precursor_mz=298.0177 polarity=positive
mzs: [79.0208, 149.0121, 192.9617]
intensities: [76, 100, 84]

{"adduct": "[M+Na]+", "candidate_formulas": "C10H13NO4S2 (-0.4 ppm), C8H7F2N5O2S (-1.4 ppm), C12H12Cl2FNO (+1.8 ppm), C11H6FN5OS (+2.8 ppm); 20 CHNOPSFCl formulas within 5 ppm", "formula": "C10H13NO4S2", "smiles": "c1ccc(S(=O)(=O)N2CCCC(C(=O)O)C2)s1", "instrument": "Orbitrap ID-X", "collision_energy": "NCE 30%"}
